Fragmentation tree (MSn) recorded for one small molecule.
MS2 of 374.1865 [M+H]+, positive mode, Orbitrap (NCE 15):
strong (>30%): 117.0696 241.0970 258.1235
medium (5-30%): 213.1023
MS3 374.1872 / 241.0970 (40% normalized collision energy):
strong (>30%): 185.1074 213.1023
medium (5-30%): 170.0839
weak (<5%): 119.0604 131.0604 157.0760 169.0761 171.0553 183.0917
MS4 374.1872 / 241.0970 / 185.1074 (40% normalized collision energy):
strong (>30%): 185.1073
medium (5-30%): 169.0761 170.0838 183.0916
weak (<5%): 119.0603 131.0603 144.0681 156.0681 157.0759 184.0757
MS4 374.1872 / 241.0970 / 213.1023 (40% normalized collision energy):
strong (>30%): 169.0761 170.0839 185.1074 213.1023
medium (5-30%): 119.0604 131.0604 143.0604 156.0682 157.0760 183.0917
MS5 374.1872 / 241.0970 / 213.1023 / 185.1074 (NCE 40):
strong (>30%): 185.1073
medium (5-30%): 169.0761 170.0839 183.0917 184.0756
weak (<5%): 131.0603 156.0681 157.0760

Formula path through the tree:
C23H24N3O2+, minus C9H11N gives C14H13N2O2+, minus C2O2 gives C12H13N2+
C23H24N3O2+, minus C9H11N gives C14H13N2O2+, minus CO gives C13H13N2O+, minus CO gives C12H13N2+
{"formula": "C23H23N3O2", "smiles": "c1cccc2c1N(CC(=O)NC1CCc3ccccc31)C(=O)C1CCCC1=N2"}
